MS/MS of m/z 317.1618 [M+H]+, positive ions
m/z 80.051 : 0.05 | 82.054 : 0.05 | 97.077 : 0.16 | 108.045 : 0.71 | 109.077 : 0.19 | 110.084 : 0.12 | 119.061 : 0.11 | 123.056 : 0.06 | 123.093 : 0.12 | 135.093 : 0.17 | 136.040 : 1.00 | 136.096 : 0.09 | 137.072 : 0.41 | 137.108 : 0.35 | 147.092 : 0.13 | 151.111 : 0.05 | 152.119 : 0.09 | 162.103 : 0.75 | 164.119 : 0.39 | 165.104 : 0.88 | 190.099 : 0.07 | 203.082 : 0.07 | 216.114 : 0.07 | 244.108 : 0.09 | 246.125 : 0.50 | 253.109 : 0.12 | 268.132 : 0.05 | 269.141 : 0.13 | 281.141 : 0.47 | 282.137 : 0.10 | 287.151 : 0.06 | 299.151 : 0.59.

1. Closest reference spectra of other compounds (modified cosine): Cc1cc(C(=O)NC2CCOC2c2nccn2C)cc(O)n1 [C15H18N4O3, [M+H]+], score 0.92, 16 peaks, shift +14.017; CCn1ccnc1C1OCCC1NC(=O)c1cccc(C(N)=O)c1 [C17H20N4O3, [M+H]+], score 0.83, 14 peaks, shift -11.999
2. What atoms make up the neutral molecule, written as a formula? C16H20N4O3
3. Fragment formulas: 299.151 C16H19N4O2+, 281.141 C16H17N4O+, 165.104 C9H13N2O+, 164.119 C9H14N3+, 162.103 C9H12N3+, 137.072 C7H9N2O+, 136.040 C7H6NO2+, 108.045 C6H6NO+
4. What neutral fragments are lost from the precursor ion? H2O (water) to 299.151; H4O2 (two waters) to 281.141
5. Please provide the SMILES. CCn1ccnc1C1OCCC1NC(=O)c1cc(C)nc(O)c1
6. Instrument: Bruker timsTOF Pro 2
7. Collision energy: 40 eV
8. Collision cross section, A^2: 180.3
